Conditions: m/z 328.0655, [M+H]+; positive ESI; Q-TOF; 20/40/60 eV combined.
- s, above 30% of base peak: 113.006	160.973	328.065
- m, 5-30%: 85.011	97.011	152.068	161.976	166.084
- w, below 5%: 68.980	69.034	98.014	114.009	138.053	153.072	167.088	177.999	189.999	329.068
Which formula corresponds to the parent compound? C12H16F3NO2S2
Label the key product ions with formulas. 166.084 C7H11F3N+, 160.973 C5H5O2S2+, 97.011 C5H5S+
Proposed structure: Cc1csc(S(=O)(=O)N2CC(C(F)(F)F)CCC2C)c1
